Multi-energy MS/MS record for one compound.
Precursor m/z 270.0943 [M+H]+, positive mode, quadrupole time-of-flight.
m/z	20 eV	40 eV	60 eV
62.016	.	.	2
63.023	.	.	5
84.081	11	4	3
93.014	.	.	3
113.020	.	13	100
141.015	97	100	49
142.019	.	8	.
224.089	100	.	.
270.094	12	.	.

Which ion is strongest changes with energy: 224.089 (C12H12F2NO+) at the low end, 113.020 (C6H3F2+) at the high end.
{"fragments": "224.089 C12H12F2NO+; 141.015 C7H3F2O+; 113.020 C6H3F2+; 84.081 C5H10N+", "formula": "C13H13F2NO3", "smiles": "CC1(C(=O)O)CCCN1C(=O)c1ccc(F)cc1F", "name": "1-(2,4-difluorobenzoyl)-2-methylpyrrolidine-2-carboxylic acid"}
